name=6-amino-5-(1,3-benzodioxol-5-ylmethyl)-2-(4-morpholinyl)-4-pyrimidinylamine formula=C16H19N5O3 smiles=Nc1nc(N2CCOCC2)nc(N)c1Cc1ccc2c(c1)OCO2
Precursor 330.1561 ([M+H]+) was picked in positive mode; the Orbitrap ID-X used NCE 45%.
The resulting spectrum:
 ProductMz     Height
---------------------
   95.0127          4
   96.0557          2
  135.0441         27
  164.0932         26
  204.1021          5
  208.1194        100
  286.1303         13
  330.1562         35
